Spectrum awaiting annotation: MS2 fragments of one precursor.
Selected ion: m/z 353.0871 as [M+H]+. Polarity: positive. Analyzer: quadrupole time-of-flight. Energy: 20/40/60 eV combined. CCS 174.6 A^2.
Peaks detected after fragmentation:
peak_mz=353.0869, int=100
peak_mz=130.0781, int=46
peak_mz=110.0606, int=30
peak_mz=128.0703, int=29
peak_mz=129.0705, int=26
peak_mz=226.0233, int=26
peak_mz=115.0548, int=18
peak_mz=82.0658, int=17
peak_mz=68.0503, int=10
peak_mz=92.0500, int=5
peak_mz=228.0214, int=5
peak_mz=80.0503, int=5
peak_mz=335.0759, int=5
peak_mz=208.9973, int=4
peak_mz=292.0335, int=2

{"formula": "C16H21BrN2O2", "smiles": "Cc1ccc(Br)cc1C1(NC(=O)CC2CNCC2O)CC1"}
